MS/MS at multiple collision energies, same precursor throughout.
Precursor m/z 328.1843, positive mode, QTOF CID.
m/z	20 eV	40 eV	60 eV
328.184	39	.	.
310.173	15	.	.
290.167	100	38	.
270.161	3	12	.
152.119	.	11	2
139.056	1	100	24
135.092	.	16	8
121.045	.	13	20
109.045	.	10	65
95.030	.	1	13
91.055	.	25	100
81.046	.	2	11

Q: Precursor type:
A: [M+H]+
Q: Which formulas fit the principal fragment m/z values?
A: 310.173 C16H22F2N3O+; 135.092 C8H11N2+; 121.045 C5H7F2O+; 109.045 C7H6F+; 95.030 C3H5F2O+
Q: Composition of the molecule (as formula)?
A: C16H23F2N3O2
Q: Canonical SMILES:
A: O=C(N1CCC(c2ccn[nH]2)CC1)C(F)(F)C1(O)CCCCC1
Q: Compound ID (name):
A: 2,2-difluoro-2-(1-hydroxycyclohexyl)-1-[4-(1H-pyrazol-5-yl)piperidin-1-yl]ethan-1-one
